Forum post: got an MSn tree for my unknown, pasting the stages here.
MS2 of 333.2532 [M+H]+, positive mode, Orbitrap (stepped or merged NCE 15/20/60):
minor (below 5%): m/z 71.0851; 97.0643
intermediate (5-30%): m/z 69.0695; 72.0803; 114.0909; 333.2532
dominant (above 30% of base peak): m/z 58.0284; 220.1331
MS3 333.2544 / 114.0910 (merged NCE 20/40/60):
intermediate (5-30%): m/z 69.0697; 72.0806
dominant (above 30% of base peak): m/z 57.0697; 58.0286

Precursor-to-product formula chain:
C20H33N2O2+, minus C14H21NO gives C6H12NO+
FORMULA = C20H32N2O2
NAME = N-tert-butyl-2-{4-[(cycloheptylamino)methyl]phenoxy}acetamide
SMILES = CC(C)(C)NC(=O)COc1ccc(CNC2CCCCCC2)cc1
